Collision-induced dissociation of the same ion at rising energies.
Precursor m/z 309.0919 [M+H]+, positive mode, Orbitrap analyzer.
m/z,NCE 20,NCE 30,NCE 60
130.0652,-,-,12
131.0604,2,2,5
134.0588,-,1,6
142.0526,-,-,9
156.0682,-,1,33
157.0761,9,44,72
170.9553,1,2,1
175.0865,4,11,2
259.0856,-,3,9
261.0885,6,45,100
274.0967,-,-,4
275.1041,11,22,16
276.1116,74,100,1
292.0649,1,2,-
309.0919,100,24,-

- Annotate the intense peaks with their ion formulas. 157.0761 C10H9N2+; 156.0682 C10H8N2+
- Provide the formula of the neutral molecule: C15H12N6S
- Structure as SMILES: Cc1nc2ccccc2nc1CSc1ncnc2nc[nH]c12
